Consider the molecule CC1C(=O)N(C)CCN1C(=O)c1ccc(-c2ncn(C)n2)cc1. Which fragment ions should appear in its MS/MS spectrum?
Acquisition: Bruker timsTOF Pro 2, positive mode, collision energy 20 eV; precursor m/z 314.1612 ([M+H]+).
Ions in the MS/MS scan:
[186.067,100] [229.109,18] [243.125,31] [286.167,4] [314.162,19]
Collision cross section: 180.3
